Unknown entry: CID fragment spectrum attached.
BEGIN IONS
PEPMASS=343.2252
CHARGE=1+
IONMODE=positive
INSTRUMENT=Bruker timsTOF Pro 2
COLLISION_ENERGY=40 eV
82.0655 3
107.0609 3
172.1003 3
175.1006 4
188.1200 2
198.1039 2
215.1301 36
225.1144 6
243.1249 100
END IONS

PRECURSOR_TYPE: [M+H]+
Peak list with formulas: 243.1249 C13H15N4O+, 225.1144 C13H13N4+, 215.1301 C12H15N4+
The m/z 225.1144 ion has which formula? C13H13N4+
MolecularFormula: C18H26N6O
How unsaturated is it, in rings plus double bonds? 9
2D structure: Cc1cc(C)nc(-n2cc(C(=O)N3CCCNCC3)c(C(C)C)n2)n1
What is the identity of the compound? 1-[1-(4,6-dimethylpyrimidin-2-yl)-3-(propan-2-yl)-1H-pyrazole-4-carbonyl]-1,4-diazepane
